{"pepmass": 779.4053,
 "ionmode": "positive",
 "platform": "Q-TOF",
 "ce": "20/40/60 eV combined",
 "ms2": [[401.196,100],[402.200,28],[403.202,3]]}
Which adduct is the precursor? [2M+Na]+. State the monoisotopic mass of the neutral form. 378.2067. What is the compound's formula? C19H27FN4O3. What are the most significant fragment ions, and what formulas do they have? 401.196 C19H27FN4NaO3+.
